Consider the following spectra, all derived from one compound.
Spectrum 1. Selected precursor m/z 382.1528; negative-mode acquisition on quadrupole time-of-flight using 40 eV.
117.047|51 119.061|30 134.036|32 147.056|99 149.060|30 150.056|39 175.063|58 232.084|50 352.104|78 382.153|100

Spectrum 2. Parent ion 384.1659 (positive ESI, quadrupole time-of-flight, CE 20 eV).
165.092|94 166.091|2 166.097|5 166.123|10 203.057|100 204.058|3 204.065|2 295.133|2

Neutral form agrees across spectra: 383.1601 from 382.1528 as [M-H]-, 383.1586 from 384.1659 as [M+H]+.
FORMULA	C19H21N5O4
FRAGMENTS	from the [M-H]- precursor, 352.104 C17H14N5O4-; 232.084 C10H10N5O2-; 175.063 C8H7N4O-; 149.060 C9H9O2-
SMILES	COc1ccc(C(C)NC(=O)c2cnn(-c3ccc(=O)[nH]n3)c2C)c(OC)c1
NAME	N-[1-(2,4-dimethoxyphenyl)ethyl]-5-methyl-1-(6-oxo-1,6-dihydropyridazin-3-yl)-1H-pyrazole-4-carboxamide
